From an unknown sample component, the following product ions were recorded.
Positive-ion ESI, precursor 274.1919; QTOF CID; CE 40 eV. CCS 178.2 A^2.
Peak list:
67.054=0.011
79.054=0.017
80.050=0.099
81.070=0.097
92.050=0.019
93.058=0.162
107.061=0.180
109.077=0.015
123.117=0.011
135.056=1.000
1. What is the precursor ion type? [M+H]+
2. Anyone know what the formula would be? C16H23N3O
3. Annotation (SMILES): C(NC(=O)NC1CC1C1CCCCC1)c1ccncc1
4. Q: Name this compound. 3-(2-cyclohexylcyclopropyl)-1-[(pyridin-4-yl)methyl]urea
